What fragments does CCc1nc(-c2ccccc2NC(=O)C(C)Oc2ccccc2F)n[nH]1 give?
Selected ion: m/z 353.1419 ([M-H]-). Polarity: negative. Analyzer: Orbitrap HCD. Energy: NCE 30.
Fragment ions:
353.1417 : 47 | 333.1353 : 27 | 281.1203 : 34 | 279.1245 : 44 | 261.1140 : 110 | 241.1089 : 999 | 213.1138 : 154 | 198.1031 : 103 | 197.0827 : 110 | 188.0823 : 27 | 187.0984 : 181 | 186.0667 : 60 | 111.0247 : 908
